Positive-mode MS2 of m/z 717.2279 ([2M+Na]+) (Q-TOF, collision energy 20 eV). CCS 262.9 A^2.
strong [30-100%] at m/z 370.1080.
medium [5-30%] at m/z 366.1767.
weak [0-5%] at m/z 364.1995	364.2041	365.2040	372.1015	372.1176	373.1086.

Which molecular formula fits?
C18H21NO4S
Note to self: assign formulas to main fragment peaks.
370.1080 C18H21NNaO4S+
